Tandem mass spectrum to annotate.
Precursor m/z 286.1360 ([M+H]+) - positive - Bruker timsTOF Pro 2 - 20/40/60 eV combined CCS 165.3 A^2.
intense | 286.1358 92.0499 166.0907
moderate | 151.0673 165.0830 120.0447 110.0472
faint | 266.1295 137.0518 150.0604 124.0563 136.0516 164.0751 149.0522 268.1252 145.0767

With [M+H]+ as the ion type, we get M = 286.1360 - 1.0073 = 285.1287.
Accurate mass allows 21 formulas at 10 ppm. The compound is C16H16FN3O (+3.4 ppm, 10 rings plus double bonds).
Key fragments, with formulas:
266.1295 C16H16N3O+, loss of hydrogen fluoride (FH)
166.0907 C9H11FN2+, loss of C7H6NO
165.0830 C9H10FN2+, loss of C7H7NO
151.0673 C8H8FN2+, loss of C8H9NO
137.0518 C7H6FN2+, loss of C9H11NO
120.0447 C7H6NO+, loss of C9H11FN2
92.0499 C6H6N+, loss of C10H11FN2O
Taken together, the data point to Cc1cccc(C(=O)N2CCN(C)c3cc(F)ccc32)n1 (C16H16FN3O).
